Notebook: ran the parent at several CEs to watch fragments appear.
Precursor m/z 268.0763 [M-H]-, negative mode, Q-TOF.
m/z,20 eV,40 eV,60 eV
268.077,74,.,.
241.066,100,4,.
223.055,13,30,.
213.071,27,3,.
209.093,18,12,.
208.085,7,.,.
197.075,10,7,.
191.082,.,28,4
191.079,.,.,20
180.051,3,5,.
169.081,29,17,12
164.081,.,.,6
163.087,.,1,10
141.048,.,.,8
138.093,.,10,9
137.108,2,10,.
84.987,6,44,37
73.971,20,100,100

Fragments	241.066 C10H13N2O3S-, 223.055 C10H11N2O2S-, 84.987 C2HN2S-
Formula	C11H15N3O3S
Smiles	O=C(O)CCC1CCCCN1C(=O)c1cnsn1
